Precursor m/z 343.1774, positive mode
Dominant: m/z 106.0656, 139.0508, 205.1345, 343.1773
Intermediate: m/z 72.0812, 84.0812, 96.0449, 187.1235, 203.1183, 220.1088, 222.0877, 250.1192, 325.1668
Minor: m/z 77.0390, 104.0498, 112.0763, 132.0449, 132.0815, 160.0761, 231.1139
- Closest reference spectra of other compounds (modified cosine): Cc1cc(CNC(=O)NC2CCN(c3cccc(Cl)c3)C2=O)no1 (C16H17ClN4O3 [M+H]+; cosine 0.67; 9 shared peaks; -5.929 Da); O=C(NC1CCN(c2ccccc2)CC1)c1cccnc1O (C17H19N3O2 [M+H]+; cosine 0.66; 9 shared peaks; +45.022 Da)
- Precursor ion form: [M+H]+
- Monoisotopic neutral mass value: 342.1692
- What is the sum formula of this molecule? C18H22N4O3
- Which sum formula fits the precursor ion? C18H23N4O3+
- Peak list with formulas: 205.1345 C12H17N2O+; 139.0508 C6H7N2O2+; 106.0656 C7H8N+
- Deduced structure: c1(C)cc(CNC(=O)N(CC)C2CCN(c3ccccc3)C2=O)no1
- Identify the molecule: 3-ethyl-1-[(5-methyl-1,2-oxazol-3-yl)methyl]-3-(2-oxo-1-phenylpyrrolidin-3-yl)urea
- Instrument: Bruker timsTOF Pro 2
- Energy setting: stepped 20/40/60 eV
- Collision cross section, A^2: 177.8
